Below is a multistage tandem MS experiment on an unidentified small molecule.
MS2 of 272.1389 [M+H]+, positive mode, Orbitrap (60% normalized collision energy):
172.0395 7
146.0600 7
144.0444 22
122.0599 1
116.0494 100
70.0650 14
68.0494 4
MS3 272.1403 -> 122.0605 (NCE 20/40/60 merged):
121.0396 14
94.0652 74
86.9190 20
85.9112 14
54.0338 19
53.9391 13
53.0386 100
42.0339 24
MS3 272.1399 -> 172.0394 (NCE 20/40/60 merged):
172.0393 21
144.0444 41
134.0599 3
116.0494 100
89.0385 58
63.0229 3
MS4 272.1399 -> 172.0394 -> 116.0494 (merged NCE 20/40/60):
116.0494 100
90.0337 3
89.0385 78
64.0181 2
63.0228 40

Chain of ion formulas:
C15H18N3O2+ -(C5H12N2)-> C10H6NO2+ -(C2O2)-> C8H6N+
Formula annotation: C15H17N3O2
Enter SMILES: CN(C(=O)c1cc(=O)[nH]c2ccccc12)C1CCNC1
